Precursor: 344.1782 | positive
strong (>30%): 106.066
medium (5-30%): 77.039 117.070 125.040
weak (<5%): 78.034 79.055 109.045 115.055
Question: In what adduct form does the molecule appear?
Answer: [M+H]+
Question: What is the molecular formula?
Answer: C19H22FN3O2
Question: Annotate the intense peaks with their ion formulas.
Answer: 117.070 C9H9+; 106.066 C7H8N+; 77.039 C6H5+
Question: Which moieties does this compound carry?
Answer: urea; benzene ring; pyridine; aryl fluoride
Question: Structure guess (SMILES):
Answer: CN(CCc1ccncc1)C(=O)NC1CCCOc2c(F)cccc21
Question: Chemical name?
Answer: 1-(9-fluoro-2,3,4,5-tetrahydro-1-benzoxepin-5-yl)-3-methyl-3-[2-(pyridin-4-yl)ethyl]urea
Question: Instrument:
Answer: Bruker timsTOF Pro 2
Question: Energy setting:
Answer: 60 eV
Question: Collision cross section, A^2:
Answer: 171.4
